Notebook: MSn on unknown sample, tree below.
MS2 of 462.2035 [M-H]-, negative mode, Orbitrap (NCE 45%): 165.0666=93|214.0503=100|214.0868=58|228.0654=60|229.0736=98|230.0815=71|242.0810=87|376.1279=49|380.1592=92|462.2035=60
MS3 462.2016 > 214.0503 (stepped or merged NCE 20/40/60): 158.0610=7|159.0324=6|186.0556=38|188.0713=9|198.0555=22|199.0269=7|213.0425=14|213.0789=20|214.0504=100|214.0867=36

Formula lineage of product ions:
C26H28N3O5- -(C14H20N2O2)-> C12H8NO3-
What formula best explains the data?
C26H29N3O5
How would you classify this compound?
1-benzopyrans
Molecule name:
(-)-Notoamide U
Assigned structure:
CC1(C)C=Cc2c(ccc3c2[N+]([O-])=C2C3(O)CC34NC(=O)C5(CCCN5C3=O)CC4C2(C)C)O1
